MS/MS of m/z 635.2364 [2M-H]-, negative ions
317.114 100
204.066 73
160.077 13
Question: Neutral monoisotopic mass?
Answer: 318.1216
Question: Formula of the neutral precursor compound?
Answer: C16H18N2O5
Question: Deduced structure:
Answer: CC(=O)N1CCc2cc(C(=O)N3CCOCC3C(=O)O)ccc21
Question: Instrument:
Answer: Bruker timsTOF Pro 2
Question: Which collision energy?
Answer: stepped 20/40/60 eV
Question: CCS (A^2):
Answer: 235.8
